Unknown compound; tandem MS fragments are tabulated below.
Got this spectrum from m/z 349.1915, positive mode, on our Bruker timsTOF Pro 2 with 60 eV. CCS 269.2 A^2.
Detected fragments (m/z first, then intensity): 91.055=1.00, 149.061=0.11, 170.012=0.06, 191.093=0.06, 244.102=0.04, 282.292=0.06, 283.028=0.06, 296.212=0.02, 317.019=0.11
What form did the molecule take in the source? [M+H]+
exact_mass_neutral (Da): 348.1838
Proposed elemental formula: C22H24N2O2
Q: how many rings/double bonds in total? 12
functional_groups: amide; benzene ring; pyrrolidine
Which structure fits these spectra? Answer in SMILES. C1(C(=O)N2CC(Cc3ccccc3)C2)CCCN1C(=O)c1ccccc1
